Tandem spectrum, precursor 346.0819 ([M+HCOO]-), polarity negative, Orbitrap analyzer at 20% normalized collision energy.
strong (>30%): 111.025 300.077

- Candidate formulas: C13H11F4N3O (-0.4 ppm), C8H17FN3O6P (-0.7 ppm), C13H12ClN7 (-1.9 ppm), C11H16FN5S2 (+1.9 ppm), C12H16ClN3O4 (+2.5 ppm); 24 CHNOPSFCl formulas within 5 ppm
- Proposed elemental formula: C13H11F4N3O
- Peak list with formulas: 300.077 C13H10F4N3O-, 111.025 C6H4FO-
- Loss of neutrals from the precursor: CH2O2 (formic acid from the adduct) to 300.077
- Write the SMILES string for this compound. Fc1ccc(OCCNc2cc(C(F)(F)F)ncn2)cc1
